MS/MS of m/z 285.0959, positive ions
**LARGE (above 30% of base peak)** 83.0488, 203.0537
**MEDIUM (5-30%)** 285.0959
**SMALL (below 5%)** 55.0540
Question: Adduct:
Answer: [M+H]+
Question: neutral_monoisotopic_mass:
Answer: 284.0885
Question: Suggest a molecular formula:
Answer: C12H11F3N4O
Question: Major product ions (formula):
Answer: 203.0537 C7H6F3N4+, 83.0488 C5H7O+, 55.0540 C4H7+
Question: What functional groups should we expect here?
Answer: amide, pyridine, pyrazole, trifluoromethyl
Question: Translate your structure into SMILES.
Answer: CC1CC1C(=O)Nc1n[nH]c2nc(C(F)(F)F)ccc12
Question: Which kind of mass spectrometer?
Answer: Orbitrap ID-X
Question: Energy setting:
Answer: 15% (normalized)
